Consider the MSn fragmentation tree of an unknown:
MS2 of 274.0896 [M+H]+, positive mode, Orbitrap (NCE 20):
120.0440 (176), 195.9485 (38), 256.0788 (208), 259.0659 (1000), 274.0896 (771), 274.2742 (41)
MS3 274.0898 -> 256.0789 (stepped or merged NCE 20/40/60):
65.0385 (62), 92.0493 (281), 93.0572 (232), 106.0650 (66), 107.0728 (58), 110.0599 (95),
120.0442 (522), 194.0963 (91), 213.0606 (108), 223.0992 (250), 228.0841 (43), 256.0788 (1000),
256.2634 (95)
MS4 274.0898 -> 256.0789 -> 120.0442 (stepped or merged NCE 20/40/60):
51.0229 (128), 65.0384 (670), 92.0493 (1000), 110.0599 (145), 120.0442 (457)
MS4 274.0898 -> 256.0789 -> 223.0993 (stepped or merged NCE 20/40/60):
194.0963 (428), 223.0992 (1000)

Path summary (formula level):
C15H16NO2S+ -(H2O)-> C15H14NOS+ -(C8H8S)-> C7H6NO+
C15H16NO2S+ -(H2O)-> C15H14NOS+ -(HS)-> C15H13NO+
Formula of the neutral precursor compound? C15H15NO2S. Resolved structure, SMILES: Cc1ccc(C(=O)Cc2ccc([S+](C)[O-])cc2)cn1.
